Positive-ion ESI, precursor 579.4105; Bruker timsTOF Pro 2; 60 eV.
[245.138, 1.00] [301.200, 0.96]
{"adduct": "[2M+Na]+", "formula": "C15H26N4O", "groups": "amide", "name": "1-tert-butyl-N-[(2,2,3,3-tetramethylcyclopropyl)methyl]-1H-1,2,3-triazole-4-carboxamide", "smiles": "CC(C)(C)n1cc(C(=O)NCC2C(C)(C)C2(C)C)nn1"}
